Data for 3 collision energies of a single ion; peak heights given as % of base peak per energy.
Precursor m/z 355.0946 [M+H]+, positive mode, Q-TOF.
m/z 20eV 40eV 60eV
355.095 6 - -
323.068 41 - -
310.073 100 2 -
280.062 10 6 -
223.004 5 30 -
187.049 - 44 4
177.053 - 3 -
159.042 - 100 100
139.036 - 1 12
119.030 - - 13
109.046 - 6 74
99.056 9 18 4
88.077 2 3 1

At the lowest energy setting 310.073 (C12H15F3NO3S+) is the base peak; at the highest, 159.042 (C8H6F3+) is.
Q: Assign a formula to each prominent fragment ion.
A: 323.068 C12H14F3N2O3S+, 310.073 C12H15F3NO3S+, 223.004 C8H6F3O2S+, 159.042 C8H6F3+, 99.056 C4H7N2O+
Q: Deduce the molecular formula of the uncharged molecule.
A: C13H17F3N2O4S
Q: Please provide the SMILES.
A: COCCN(CC(N)=O)S(=O)(=O)c1ccc(C)c(C(F)(F)F)c1
